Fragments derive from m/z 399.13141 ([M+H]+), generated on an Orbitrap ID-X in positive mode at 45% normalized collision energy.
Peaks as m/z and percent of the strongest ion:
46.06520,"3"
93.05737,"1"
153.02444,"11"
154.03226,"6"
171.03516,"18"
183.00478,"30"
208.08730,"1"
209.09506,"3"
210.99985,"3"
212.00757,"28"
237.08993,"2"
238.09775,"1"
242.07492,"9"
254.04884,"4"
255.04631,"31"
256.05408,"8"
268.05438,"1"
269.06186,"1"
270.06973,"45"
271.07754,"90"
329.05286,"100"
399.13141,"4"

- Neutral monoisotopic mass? 398.1235
- Any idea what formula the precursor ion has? C20H23N4OS2+
- Main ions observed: 329.05286 C15H13N4OS2+
- Peak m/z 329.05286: C15H13N4OS2+
- Seeing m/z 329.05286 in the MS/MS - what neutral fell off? C5H10
- Candidate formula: C20H22N4OS2
- Rings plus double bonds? 12
- Functional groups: thioether, benzene ring, thiophene, pyrimidine
- Structure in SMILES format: CCCCCSc1nnc2n(-c3ccccc3)c(=O)c3c(C)c(C)sc3n12
